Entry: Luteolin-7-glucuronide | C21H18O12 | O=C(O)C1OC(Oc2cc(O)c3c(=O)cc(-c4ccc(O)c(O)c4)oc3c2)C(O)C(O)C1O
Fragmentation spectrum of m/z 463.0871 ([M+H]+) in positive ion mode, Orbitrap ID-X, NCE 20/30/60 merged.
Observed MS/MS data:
{"ions": [[135.0442,25],[153.0184,75],[287.0556,999],[463.0879,63]]}
